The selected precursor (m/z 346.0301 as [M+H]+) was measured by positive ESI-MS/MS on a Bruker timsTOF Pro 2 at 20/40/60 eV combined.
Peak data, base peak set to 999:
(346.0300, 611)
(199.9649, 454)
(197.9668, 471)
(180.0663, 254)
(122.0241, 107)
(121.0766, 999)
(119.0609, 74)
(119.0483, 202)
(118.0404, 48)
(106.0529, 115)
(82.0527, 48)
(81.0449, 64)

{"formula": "C14H12BrN5O", "smiles": "n1ccn2c1CCCC2c1nc(-c2cncc(Br)c2)no1"}
